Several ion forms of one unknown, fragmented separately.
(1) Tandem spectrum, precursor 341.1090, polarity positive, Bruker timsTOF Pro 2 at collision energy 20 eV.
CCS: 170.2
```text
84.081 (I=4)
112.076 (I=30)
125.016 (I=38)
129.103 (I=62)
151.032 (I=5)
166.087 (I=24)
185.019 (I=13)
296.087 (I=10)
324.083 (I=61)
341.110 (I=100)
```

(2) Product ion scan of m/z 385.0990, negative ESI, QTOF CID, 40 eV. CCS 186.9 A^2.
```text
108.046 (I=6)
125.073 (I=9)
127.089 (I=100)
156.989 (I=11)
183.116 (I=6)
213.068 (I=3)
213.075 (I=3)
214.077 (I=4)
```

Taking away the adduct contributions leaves 340.1017 from 341.1090 as [M+H]+; 340.1008 from 385.0990 as [M+HCOO]-.
Question: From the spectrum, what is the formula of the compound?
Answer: C16H21ClN2O2S
Question: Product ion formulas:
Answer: from the [M+H]+ precursor, 324.083 C16H19ClNO2S+; 166.087 C9H12NO2+; 129.103 C6H13N2O+; 125.016 C7H6Cl+; 112.076 C6H10NO+
Question: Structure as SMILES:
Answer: CC(SCc1cccc(Cl)c1)C(=O)N1CCCC(C(N)=O)C1
